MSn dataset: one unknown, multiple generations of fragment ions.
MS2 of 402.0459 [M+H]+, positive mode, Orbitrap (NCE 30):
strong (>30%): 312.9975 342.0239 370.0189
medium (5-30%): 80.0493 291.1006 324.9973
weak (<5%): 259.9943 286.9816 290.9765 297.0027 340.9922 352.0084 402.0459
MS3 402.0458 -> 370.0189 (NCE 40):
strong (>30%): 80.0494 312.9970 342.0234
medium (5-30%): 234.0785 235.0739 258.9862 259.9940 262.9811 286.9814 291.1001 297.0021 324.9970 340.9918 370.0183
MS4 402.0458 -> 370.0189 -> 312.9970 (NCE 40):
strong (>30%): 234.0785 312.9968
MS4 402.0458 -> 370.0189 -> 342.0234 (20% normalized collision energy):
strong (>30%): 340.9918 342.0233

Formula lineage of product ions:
C18H17BrN3O3+ -(CH4O)-> C17H13BrN3O2+ -(C2H3NO)-> C15H10BrN2O+
C18H17BrN3O3+ -(CH4O)-> C17H13BrN3O2+ -(CO)-> C16H13BrN3O+
FORMULA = C18H16BrN3O3
SMILES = COC(=O)CCC1N=C(c2ccccn2)c2cc(Br)ccc2NC1=O
